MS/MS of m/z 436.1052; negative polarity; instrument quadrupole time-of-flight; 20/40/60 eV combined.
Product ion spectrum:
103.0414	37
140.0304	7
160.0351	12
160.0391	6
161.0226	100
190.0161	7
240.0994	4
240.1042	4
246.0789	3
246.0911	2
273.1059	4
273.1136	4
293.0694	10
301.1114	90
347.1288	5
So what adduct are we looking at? [M+HCOO]-. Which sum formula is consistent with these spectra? C17H20F3NO4S. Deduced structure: O=S1(=O)CC(C2CN(C(=O)C(C)(C)Oc3ccc(C(F)(F)F)cc3)C2)C1.
